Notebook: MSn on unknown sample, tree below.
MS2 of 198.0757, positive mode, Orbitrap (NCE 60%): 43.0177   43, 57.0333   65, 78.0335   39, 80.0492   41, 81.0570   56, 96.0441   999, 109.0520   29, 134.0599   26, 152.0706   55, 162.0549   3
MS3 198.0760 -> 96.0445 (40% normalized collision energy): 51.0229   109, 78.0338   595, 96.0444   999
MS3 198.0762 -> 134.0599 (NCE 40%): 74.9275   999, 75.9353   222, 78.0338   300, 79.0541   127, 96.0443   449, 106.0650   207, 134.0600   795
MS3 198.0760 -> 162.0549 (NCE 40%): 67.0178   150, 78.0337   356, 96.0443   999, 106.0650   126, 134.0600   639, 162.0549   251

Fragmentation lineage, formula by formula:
C9H12NO4+ -(C4H6O3)-> C5H6NO+
C9H12NO4+ -(CH4O3)-> C8H8NO+
C9H12NO4+ -(H4O2)-> C9H8NO2+
1. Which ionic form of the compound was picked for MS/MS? [M+H]+
2. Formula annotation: C9H11NO4
3. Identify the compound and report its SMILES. CC(O)(Cn1ccccc1=O)C(=O)O
